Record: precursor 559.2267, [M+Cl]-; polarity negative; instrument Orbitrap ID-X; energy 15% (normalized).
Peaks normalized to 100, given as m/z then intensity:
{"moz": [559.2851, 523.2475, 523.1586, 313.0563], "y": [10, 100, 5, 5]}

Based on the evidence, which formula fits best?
C27H36N6O3S
Neutral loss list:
ClH (hydrogen chloride) to 523.2475
Equivalents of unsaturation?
13
Predicted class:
Benzene and substituted derivatives / Benzenesulfonamides
Identify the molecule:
Fedratinib
Structure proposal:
Cc1cnc(Nc2ccc(OCCN3CCCC3)cc2)nc1Nc1cccc(S(=O)(=O)NC(C)(C)C)c1
